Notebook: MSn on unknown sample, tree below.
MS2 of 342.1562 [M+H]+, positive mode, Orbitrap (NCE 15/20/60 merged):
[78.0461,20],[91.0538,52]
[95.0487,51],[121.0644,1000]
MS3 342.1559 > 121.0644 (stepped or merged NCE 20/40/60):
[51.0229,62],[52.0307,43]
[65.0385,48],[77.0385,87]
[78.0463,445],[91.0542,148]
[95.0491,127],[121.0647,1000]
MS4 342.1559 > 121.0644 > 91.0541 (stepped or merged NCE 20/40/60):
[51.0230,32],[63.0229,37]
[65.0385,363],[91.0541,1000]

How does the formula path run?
C17H20N5O3+ -(C9H11N5O2)-> C8H9O+ -(CH2O)-> C7H7+
Based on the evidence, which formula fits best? C17H19N5O3
Structure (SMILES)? COc1ccc(Cn2nnc(C(=O)NCc3cc(C)on3)c2C)cc1
